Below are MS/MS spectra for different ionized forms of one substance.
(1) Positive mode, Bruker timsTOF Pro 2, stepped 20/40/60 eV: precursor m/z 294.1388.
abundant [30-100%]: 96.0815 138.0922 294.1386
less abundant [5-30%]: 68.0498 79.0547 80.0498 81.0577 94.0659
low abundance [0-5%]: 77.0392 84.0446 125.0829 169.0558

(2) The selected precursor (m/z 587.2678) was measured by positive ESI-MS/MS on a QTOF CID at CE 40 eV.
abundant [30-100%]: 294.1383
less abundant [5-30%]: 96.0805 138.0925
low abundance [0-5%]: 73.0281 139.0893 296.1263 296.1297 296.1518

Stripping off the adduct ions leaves 293.1315 from 294.1388 as [M+H]+; 293.1303 from 587.2678 as [2M+H]+.
1. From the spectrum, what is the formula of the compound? C13H19N5OS
2. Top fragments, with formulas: from the [2M+H]+ precursor, 294.1383 C13H20N5OS+, 138.0925 C8H12NO+, 96.0805 C6H10N+
3. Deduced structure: CC(C)(C)c1cnc(CSc2nnc(N)n2C2CC2)o1
